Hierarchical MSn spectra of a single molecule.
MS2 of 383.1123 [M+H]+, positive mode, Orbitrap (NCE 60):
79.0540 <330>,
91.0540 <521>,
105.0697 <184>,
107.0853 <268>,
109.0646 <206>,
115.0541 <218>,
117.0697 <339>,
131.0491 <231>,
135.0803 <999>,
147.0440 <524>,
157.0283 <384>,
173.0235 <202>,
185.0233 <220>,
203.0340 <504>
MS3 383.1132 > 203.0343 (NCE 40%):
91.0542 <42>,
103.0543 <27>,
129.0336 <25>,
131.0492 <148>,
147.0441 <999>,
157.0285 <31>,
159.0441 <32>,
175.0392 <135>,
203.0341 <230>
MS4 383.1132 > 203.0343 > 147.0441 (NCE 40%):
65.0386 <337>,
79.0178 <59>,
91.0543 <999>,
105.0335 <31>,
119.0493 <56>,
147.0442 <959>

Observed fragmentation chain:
C21H19O7+ -(C10H12O3)-> C11H7O4+ -(C2O2)-> C9H7O2+
Formula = C21H18O7
Class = Coumarins and derivatives / Furanocoumarins
Smiles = C1(C)=CC(CC2(C)OC2COc2c3occc3cc3ccc(=O)oc23)OC1=O
Name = 2',3'-Epoxyindicolactone
